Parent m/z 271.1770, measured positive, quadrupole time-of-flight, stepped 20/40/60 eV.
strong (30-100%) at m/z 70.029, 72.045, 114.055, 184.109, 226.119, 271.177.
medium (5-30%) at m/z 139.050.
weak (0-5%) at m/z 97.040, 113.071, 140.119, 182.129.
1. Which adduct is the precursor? [M+H]+
2. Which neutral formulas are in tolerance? C12H22N4O3 (+2.0 ppm), C9H23FN4O4 (-2.3 ppm), C7H23ClN8O (+5.1 ppm); 7 CHNOPSFCl formulas within 10 ppm
3. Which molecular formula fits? C12H22N4O3
4. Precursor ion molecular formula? C12H23N4O3+
5. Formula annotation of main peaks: 226.119 C10H16N3O3+, 184.109 C8H14N3O2+, 114.055 C5H8NO2+, 72.045 C3H6NO+, 70.029 C3H4NO+
6. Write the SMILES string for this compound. N1(C(=O)N(C)C)CCN(C(=O)N2CCOCC2)CC1
